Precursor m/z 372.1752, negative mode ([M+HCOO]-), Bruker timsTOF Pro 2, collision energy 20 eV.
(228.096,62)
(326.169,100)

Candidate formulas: C16H23F2N3O2 (+3.6 ppm), C15H25N3O5 (-7.4 ppm), C12H30N3O3PS (+7.5 ppm), C9H20F3N9O (+8.3 ppm), C11H26FN5O3S (+9.0 ppm); 28 CHNOPSFCl formulas within 10 ppm. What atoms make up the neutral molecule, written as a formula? C16H23F2N3O2. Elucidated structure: O=C(N1CCC(c2ccn[nH]2)CC1)C(F)(F)C1(O)CCCCC1.
